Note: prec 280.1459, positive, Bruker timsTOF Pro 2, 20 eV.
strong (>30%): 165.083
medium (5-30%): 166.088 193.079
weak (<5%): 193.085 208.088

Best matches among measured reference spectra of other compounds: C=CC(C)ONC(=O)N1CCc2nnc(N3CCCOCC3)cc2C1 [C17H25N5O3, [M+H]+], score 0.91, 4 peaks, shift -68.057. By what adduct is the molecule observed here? [M+H]+. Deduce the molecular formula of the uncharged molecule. C14H18FN3O2. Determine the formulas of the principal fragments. 193.079 C10H10FN2O+; 165.083 C9H10FN2+. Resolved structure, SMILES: c1(F)cccc(N2CCCC2C(=O)N2CCOCC2)n1. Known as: 4-[1-(6-fluoropyridin-2-yl)pyrrolidine-2-carbonyl]morpholine.
